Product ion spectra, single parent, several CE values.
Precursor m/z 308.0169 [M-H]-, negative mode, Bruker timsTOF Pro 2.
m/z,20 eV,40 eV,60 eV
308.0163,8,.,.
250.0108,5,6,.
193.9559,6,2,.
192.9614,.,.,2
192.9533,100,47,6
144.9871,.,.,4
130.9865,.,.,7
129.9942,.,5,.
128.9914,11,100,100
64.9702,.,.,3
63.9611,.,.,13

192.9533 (C6H3ClFO2S-) dominates at low energy and 128.9914 (C6H3ClF-) at high energy.
{"formula": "C11H13ClFNO4S", "smiles": "CCCN(CC(=O)O)S(=O)(=O)c1ccc(F)c(Cl)c1", "name": "2-(N-propyl-3-chloro-4-fluorobenzenesulfonamido)acetic acid"}
